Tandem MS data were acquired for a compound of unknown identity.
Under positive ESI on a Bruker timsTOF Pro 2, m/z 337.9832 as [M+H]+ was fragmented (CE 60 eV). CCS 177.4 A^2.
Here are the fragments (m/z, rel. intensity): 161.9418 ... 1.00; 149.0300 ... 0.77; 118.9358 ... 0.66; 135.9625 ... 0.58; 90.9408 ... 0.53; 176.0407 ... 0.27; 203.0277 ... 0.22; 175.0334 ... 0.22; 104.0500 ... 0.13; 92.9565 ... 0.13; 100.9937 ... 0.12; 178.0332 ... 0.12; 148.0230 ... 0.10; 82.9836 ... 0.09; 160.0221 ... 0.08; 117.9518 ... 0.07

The [M+H]+ assignment implies a neutral mass of 337.9832 - 1.0073 = 336.9759 Da.
10 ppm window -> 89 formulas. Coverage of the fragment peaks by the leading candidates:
C10H9ClFN3O3S2 +0.4 ppm, 100%
C9H9FN3O4PS2 +0.9 ppm, 100%
C13H8ClN3O2S2 +3.8 ppm, 100%
C12H8N3O3PS2 +4.3 ppm, 100%
Coverage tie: C13H8ClN3O2S2 and C12H8N3O3PS2. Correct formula C13H8ClN3O2S2, mass error +3.8 ppm, RDBE 11.
Taking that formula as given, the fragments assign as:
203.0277 C10H7N2OS+, loss of C3H2ClNOS
176.0407 C9H8N2S+, loss of C4HClNO2S
175.0334 C9H7N2S+, loss of C4H2ClNO2S
161.9418 C4HClNO2S+, loss of C9H8N2S
135.9625 C3H3ClNOS+, loss of C10H6N2OS
118.9358 C3ClOS+, loss of C10H9N3OS
104.0500 C7H6N+, loss of C6H3ClN2O2S2
Verdict: O=C(Nc1ccc(-c2nccs2)cc1)c1snc(O)c1Cl (formula C13H8ClN3O2S2).
